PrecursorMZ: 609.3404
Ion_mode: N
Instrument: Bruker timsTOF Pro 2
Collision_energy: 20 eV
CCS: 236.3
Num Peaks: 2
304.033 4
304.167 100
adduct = [2M-H]-
formula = C16H23N3O3
fragments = 304.167 C16H22N3O3-
